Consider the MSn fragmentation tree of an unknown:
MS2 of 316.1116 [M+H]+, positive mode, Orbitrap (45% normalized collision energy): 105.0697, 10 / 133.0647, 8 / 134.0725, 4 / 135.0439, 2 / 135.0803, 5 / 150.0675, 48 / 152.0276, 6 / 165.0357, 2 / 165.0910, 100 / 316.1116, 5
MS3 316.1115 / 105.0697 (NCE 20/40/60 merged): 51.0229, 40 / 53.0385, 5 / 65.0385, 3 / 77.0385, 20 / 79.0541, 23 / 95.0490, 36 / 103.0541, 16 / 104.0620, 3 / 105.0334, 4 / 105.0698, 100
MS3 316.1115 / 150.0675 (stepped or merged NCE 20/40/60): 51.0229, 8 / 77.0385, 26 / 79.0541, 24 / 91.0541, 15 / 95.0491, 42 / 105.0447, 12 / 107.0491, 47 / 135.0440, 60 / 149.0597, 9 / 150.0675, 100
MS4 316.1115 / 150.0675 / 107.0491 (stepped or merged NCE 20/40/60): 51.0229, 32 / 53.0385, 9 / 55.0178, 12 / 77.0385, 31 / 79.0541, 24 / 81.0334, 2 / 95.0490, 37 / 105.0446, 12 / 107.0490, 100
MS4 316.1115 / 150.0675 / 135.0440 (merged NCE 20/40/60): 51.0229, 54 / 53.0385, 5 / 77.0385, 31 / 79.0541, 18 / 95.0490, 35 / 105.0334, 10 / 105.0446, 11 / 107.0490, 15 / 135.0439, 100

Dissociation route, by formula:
C16H18N3O2S+, minus C8H9N3O2S gives C8H9+
C16H18N3O2S+, minus C7H8N3S gives C9H10O2+, minus C2H3O gives C7H7O+
C16H18N3O2S+, minus C7H8N3S gives C9H10O2+, minus CH3 gives C8H7O2+
Q: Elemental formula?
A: C16H17N3O2S
Q: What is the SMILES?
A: COc1ccc(CCNc2ncnc3sccc23)cc1OC
